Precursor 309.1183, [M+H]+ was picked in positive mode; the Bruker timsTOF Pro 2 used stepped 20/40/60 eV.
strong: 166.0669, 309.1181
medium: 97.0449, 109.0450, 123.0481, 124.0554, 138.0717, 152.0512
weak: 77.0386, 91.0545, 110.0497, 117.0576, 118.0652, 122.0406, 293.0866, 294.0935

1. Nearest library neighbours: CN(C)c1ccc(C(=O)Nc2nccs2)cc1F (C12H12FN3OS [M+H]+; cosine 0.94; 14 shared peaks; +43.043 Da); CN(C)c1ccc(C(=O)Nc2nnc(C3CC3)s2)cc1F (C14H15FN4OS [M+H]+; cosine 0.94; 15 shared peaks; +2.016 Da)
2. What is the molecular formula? C14H17FN4OS
3. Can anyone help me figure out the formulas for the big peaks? 166.0669 C9H9FNO+; 152.0512 C8H7FNO+; 138.0717 C8H9FN+; 124.0554 C7H7FN+; 123.0481 C7H6FN+
4. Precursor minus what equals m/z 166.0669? C5H9N3S
5. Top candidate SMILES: CC(C)c1nnc(NC(=O)c2ccc(N(C)C)c(F)c2)s1
